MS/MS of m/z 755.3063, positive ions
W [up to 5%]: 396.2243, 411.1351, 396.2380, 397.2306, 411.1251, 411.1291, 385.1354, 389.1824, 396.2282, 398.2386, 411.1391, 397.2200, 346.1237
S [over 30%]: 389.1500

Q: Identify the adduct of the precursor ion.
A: [2M+Na]+
Q: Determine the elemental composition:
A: C21H22N2O4
Q: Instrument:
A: Bruker timsTOF Pro 2
Q: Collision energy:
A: 20 eV
Q: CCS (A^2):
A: 266.1
